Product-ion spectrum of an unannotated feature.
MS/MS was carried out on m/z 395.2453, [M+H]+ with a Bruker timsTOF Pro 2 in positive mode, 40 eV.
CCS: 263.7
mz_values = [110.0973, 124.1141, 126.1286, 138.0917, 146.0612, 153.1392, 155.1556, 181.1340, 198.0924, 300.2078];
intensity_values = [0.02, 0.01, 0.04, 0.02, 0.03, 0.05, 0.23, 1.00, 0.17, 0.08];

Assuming [M+H]+, what neutral mass results? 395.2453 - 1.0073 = 394.2380 Da.
Formula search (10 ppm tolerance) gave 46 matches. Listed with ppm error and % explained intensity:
C16H30N10S +1.2 ppm, 100%
C23H30N4O2 +2.9 ppm, 100%
C18H31ClN8 +5.1 ppm, 100%
C18H28F2N8 -6.3 ppm, 100%
Tied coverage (C23H30N4O2 / C16H30N10S). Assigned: C23H30N4O2 | +2.9 ppm | RDBE 11
Identify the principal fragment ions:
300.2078 C18H26N3O+, loss of C5H5NO
198.0924 C13H12NO+, loss of C10H19N3O
181.1340 C10H17N2O+, loss of C13H14N2O
155.1556 C9H19N2+, loss of C14H12N2O2
153.1392 C9H17N2+, loss of C14H14N2O2
126.1286 C8H16N+, loss of C15H15N3O2
Here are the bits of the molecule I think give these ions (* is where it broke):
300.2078 *Cc1ccc(CNC(=O)N2CCC3(CCCN(C)C3)C2)cc1
198.0924 *Cc1ccc(Cn2ccccc2=O)cc1
181.1340 *C(=O)N1CCC2(CCCN(C)C2)C1
155.1556 *N1CCC2(CCCN(C)C2)C1
The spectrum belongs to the C23H30N4O2 compound C1CCN(C)CC12CCN(C(=O)NCc1ccc(Cn3ccccc3=O)cc1)C2.
